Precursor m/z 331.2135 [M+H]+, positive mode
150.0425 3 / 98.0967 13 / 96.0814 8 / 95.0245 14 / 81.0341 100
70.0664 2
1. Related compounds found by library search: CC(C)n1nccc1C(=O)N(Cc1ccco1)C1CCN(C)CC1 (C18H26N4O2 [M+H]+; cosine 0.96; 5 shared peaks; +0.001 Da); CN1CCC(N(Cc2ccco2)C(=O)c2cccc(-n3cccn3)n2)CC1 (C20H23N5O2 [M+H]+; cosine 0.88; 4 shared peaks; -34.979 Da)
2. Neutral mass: 330.2056
3. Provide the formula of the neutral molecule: C18H26N4O2
4. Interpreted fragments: 98.0967 C6H12N+, 95.0245 C4H3N2O+, 81.0341 C5H5O+
5. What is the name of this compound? N-[(furan-2-yl)methyl]-N-(1-methylpiperidin-4-yl)-1-propyl-1H-pyrazole-5-carboxamide
6. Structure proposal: C(C)Cn1nccc1C(=O)N(Cc1ccco1)C1CCN(C)CC1
7. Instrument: Bruker timsTOF Pro 2
8. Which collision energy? 60 eV
9. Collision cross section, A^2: 178.0
